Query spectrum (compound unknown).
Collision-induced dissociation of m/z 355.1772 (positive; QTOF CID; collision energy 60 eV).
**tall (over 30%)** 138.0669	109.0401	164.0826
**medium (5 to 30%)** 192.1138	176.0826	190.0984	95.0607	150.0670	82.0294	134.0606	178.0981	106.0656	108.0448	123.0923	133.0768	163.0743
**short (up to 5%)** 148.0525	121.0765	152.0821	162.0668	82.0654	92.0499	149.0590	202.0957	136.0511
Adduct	[M+H]+
Neutral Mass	354.1692
Precursor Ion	C19H23N4O3+
Fragments	192.1138 C10H14N3O+, 176.0826 C9H10N3O+, 164.0826 C8H10N3O+, 138.0669 C6H8N3O+, 109.0401 C5H5N2O+
Formula	C19H22N4O3
Rdbe	11
Groups	amide; methoxy; aniline nitrogen; benzene ring; piperidine; pyrimidine
Smiles	COc1ccnc(N2CCC(C(=O)N3CCOc4ccccc43)CC2)n1
